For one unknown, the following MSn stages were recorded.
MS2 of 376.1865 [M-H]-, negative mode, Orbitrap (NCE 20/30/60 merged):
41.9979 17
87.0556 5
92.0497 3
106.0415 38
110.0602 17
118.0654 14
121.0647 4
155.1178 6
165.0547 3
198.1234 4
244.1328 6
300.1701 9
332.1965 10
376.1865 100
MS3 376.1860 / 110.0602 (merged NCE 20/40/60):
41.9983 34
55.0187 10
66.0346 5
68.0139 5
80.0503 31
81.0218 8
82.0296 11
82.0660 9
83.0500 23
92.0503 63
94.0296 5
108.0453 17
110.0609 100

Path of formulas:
C19H26N3O5-, minus C13H18N2O4 gives C6H8NO-
Elemental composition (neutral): C19H27N3O5. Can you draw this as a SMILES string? C(=O)(N(C)C)N1CCC(C(=O)NCCc2ccc(C(=O)O)cc2OC)CC1.
